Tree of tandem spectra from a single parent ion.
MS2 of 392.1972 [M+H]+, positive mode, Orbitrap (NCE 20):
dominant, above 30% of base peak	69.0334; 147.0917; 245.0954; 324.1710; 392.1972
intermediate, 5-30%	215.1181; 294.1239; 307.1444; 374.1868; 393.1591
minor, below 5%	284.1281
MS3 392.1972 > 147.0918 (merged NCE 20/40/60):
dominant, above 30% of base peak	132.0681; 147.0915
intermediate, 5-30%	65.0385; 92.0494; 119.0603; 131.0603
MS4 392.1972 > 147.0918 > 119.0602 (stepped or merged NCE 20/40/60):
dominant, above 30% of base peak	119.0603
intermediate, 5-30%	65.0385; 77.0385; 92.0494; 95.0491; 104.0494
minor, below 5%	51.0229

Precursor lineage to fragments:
C23H26N3O3+ -(C14H15NO3)-> C9H11N2+ -(C2H4)-> C7H7N2+
Which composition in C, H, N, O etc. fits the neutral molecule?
C23H25N3O3
Structure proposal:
CCC1=Nc2ccccc2N=C(NC(=O)C2CC2)C1c1ccc(OC)c(OC)c1
